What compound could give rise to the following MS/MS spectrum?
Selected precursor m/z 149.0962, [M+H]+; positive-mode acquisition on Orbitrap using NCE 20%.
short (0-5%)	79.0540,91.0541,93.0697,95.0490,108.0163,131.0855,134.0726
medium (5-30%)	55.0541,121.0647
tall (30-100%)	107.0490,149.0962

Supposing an [M+H]+ ion, M works out to 149.0962 - 1.0073 = 148.0889 Da.
Note: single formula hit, C10H12O, err +0.7 ppm, RDBE 5 (window 5 ppm).
Given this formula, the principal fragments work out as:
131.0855 C10H11+, loss of water (H2O)
121.0647 C8H9O+, loss of ethylene (C2H4)
107.0490 C7H7O+, loss of propene (C3H6)
91.0541 C7H7+, loss of C3H6O
Assign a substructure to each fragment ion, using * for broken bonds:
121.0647 *C(*)c1cccc(=O)cc1
107.0490 *c1cccc(=O)cc1
Chemotaxonomic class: Tropones
Anyone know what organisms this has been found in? Etlingera elatior, Alpinia zerumbet
Answer: Nezukone; C10H12O; CC(C)c1cccc(=O)cc1
